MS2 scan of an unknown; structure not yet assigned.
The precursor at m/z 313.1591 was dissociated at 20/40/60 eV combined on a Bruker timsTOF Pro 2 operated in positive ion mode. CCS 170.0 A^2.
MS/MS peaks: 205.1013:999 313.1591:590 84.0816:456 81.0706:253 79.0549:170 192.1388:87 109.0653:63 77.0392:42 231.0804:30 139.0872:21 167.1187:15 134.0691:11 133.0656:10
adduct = [M+H]+
neutral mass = 312.1508
precursor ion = C15H25N2O3S+
fragments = 205.1013 C8H17N2O2S+, 192.1388 C12H18NO+, 84.0816 C5H10N+, 81.0706 C6H9+, 79.0549 C6H7+
diagnostic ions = 84.0816 = tetrahydropyridinium (piperidine type)
formula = C15H24N2O3S
rdbe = 5
groups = amide; sulfonamide; piperidine
smiles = O=S1(=O)CCCN1C1CCCN(C(=O)C2CC2C2CC2)C1
